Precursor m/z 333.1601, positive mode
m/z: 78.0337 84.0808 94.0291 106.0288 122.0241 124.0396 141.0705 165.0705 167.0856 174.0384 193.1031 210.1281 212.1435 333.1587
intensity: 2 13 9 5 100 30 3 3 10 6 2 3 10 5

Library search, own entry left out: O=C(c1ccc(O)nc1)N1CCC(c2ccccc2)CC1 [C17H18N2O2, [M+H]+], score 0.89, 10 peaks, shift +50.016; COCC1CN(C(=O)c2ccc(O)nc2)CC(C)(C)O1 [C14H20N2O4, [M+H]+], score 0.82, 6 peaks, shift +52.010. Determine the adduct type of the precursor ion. [M+H]+. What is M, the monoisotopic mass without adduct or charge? 332.1525. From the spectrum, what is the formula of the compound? C21H20N2O2. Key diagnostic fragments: 84.0808 = tetrahydropyridinium (piperidine type). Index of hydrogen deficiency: 13. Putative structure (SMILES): c1ccc2ccccc2c1C1CCN(C(=O)c2ccc(O)nc2)CC1. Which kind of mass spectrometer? Bruker timsTOF Pro 2. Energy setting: 40 eV. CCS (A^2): 187.7.
